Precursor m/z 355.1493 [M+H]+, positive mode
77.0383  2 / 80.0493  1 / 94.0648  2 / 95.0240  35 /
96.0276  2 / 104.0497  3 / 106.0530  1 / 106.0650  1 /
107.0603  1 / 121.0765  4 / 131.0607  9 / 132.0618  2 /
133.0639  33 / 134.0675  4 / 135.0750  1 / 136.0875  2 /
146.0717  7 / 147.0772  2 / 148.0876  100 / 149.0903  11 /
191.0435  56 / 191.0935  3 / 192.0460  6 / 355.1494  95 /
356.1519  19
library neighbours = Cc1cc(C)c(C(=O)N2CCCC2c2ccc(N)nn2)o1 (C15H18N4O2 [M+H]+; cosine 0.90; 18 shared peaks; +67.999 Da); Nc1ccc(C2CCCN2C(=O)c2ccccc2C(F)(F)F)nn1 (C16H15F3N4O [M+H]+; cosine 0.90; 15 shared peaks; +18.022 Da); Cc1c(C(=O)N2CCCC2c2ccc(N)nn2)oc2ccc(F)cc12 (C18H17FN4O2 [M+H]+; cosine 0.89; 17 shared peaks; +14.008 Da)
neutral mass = 354.1416
candidate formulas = C15H17F3N6O (+1.2 ppm), C11H22F4N2O6 (+1.8 ppm), C12H19ClN10O (-3.3 ppm), C17H26ClF3S (+6.9 ppm); 77 CHNOPSFCl formulas within 10 ppm
formula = C15H17F3N6O
fragments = 191.0435 C7H6F3N2O+, 146.0717 C8H8N3+, 131.0607 C8H7N2+, 121.0765 C7H9N2+, 95.0240 C4H3N2O+
rdbe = 9
groups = amide; pyrrolidine; pyrazole; trifluoromethyl
smiles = Nc1ccc(C2CCCN2C(=O)c2cnn(CCC(F)(F)F)c2)nn1
instrument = Bruker timsTOF Pro 2
collision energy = 20/40/60 eV combined
ccs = 181.7
